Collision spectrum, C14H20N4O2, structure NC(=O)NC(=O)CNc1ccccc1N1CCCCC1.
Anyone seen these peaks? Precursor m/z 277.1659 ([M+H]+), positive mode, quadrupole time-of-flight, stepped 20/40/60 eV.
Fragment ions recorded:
118.053  8 = C7H6N2+
119.061  26 = C7H7N2+
132.069  8 = C8H8N2+
133.077  13 = C8H9N2+
145.077  10 = C9H9N2+
146.085  8 = C9H10N2+
173.108  29 = C11H13N2+
189.139  38 = C12H17N2+
234.160  16 = C13H20N3O+
260.140  100 = C14H18N3O2+
Ion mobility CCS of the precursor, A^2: 162.9
